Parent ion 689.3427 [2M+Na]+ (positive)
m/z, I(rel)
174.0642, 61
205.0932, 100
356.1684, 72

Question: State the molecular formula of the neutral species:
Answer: C14H22F3N5O
Question: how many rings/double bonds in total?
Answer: 5
Question: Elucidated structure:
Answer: CC(C)n1ccc(NC(=O)N2CCCN(CC(F)(F)F)CC2)n1
Question: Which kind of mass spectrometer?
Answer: Bruker timsTOF Pro 2
Question: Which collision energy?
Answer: 60 eV
Question: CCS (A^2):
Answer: 247.5
